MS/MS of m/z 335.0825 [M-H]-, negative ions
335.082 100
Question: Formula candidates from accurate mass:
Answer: C22H12N2O2 (-0.3 ppm), C12H24ClF2O2PS (+1.9 ppm), C11H20ClF3N2O2S (+3.5 ppm); 50 CHNOPSFCl formulas within 5 ppm
Question: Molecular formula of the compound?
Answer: C22H12N2O2
Question: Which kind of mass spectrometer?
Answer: Orbitrap ID-X
Question: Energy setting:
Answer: NCE 20
